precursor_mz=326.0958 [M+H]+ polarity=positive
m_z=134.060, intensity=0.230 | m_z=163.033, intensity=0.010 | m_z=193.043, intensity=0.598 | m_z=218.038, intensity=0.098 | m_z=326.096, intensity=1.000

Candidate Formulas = C17H15N3O2S (+0.1 ppm), C15H9F2N7 (-0.7 ppm), C10H12FN9OS (+4.8 ppm), C14H13F6NO (-5.0 ppm); 32 CHNOPSFCl formulas within 5 ppm
Formula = C17H15N3O2S
Smiles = COc1ccc(C=NN=C2SCC(=O)N2c2ccccc2)cc1
Instrument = Orbitrap ID-X
Collision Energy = NCE 20%
